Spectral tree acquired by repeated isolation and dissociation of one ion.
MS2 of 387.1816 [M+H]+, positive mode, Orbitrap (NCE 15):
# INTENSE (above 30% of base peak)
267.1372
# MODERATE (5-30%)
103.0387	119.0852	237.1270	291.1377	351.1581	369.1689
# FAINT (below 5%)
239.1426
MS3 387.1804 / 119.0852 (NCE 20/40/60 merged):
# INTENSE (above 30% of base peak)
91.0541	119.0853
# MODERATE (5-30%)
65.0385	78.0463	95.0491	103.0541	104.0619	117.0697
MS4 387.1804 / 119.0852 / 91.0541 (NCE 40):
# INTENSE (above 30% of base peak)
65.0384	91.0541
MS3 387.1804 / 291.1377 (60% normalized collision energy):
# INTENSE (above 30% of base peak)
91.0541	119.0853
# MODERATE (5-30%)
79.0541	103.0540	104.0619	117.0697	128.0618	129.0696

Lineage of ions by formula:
C22H27O6+, minus C13H16O6 gives C9H11+, minus C2H4 gives C7H7+
C22H27O6+, minus C2H8O4 gives C20H19O2+
1. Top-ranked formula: C22H26O6
2. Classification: Organoheterocyclic compounds / Isocoumarans
3. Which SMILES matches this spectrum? CCc1ccc(Cc2ccc3c(c2)C2(OC3)OC(CO)C(O)C(O)C2O)cc1
4. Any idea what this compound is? Tofogliflozin
